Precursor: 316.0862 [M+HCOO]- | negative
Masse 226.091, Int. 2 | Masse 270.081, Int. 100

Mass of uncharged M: 271.0878. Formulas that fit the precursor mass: C12H17NO4S (+0.6 ppm), C11H15FN3O2P (-2.2 ppm), C12H15ClFN3O (-2.8 ppm), C9H18FNO5S (-3.6 ppm); 12 CHNOPSFCl formulas within 5 ppm. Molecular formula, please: C12H17NO4S. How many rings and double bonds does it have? 5. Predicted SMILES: O=C(O)C1CC(NC(=O)C2CC3CCC2O3)CS1. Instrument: Orbitrap ID-X. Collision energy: NCE 15.
